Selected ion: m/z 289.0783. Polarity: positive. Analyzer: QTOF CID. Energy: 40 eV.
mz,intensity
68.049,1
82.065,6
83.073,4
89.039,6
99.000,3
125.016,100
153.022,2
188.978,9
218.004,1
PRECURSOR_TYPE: [M+H]+. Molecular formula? C12H17ClN2O2S. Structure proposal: Cc1c(Cl)cccc1S(=O)(=O)N1CCC(CN)C1. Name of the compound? 1-[1-(3-chloro-2-methylbenzenesulfonyl)pyrrolidin-3-yl]methanamine.
